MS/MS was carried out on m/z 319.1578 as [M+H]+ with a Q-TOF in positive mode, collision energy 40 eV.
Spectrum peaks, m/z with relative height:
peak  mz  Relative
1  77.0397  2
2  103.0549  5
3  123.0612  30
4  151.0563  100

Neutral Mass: 318.1492
Precursor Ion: C16H20FN4O2+
Fragments: 151.0563 C9H8FO+, 123.0612 C8H8F+
Formula: C16H19FN4O2
Rdbe: 9
Name: 5-[1-(4-fluoro-3,5-dimethylbenzoyl)piperidin-3-yl]-1,3,4-oxadiazol-2-amine
Smiles: Cc1cc(C(=O)N2CCCC(c3nnc(N)o3)C2)cc(C)c1F
